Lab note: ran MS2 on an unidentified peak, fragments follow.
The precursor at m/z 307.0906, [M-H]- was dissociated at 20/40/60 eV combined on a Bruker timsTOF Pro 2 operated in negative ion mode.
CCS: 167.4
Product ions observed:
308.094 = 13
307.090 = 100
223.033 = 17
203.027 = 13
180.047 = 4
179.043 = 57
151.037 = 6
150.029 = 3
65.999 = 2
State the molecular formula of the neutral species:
C15H14F2N2O3
Give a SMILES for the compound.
O=C(OC1CCOCC1)c1c[nH]nc1-c1c(F)cccc1F
Any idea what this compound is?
oxan-4-yl 3-(2,6-difluorophenyl)-1H-pyrazole-4-carboxylate
